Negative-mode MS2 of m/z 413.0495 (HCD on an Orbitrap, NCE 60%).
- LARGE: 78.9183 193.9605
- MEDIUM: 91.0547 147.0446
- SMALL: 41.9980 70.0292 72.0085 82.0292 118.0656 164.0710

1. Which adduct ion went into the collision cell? [M-H]-
2. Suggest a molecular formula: C20H19BrN2O3
3. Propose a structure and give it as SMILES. O=C(CCn1ccc2ccc(Br)cc21)NC(Cc1ccccc1)C(=O)O
